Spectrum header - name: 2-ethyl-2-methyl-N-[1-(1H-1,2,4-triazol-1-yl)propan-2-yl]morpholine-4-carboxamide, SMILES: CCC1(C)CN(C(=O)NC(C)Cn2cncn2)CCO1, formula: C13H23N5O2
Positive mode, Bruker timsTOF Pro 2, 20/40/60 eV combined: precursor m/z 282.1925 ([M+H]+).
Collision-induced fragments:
213.160:1.00 "C11H21N2O2+"|130.123:0.13 "C7H16NO+"|153.077:0.07 "C6H9N4O+"|145.098:0.06 "C6H13N2O2+"|156.102:0.04 "C8H14NO2+"|70.030:0.04 "C3H4NO+"|282.193:0.04 "C13H24N5O2+"|127.087:0.03 "C6H11N2O+"|87.081:0.02 "C5H11O+"
